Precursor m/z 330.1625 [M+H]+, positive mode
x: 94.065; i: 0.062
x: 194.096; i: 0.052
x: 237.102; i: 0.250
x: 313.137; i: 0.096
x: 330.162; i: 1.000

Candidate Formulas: C18H23N3OS (-2.9 ppm), C12H22F3N3O4 (-3.1 ppm), C11H28N3O4PS (+4.3 ppm); 20 CHNOPSFCl formulas within 5 ppm
Formula: C18H23N3OS
Precursor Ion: C18H24N3OS+
Fragments: 313.137 C18H21N2OS+, 94.065 C6H8N+
Name: 1-(4-phenyl-5-propyl-1,3-thiazol-2-yl)piperidine-3-carboxamide
Smiles: CCCc1sc(N2CCCC(C(N)=O)C2)nc1-c1ccccc1
Instrument: Orbitrap ID-X
Collision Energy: NCE 20%
